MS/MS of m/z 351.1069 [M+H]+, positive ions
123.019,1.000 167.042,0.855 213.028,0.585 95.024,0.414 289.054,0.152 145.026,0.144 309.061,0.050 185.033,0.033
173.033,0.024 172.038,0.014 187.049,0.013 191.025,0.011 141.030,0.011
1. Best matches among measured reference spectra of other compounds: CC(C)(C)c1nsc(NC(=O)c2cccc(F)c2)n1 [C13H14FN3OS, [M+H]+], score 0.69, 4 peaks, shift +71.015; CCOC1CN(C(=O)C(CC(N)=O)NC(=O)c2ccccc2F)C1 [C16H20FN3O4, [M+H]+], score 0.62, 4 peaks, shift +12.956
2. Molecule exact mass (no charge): 350.0991
3. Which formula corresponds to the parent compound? C16H13F3N4O2
4. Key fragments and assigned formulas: 289.054 C13H7F2N4O2+, 213.028 C9H4F3N2O+, 95.024 C4H3N2O+
5. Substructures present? benzene ring; trifluoromethyl
6. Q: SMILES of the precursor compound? CCCn1nc(-c2nc(-c3cccc(C(F)(F)F)c3)no2)ccc1=O
7. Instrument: Bruker timsTOF Pro 2
8. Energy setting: 40 eV
9. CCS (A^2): 188.4
